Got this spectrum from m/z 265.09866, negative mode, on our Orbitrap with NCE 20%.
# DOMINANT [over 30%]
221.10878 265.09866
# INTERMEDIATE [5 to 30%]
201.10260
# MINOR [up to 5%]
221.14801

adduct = [M-H]-
formula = C13H15FN2O3
fragments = 221.10878 C12H14FN2O-; 201.10260 C12H13N2O-
rdbe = 7
smiles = O=C(O)c1cncc(C(=O)NC2CCCCC2F)c1
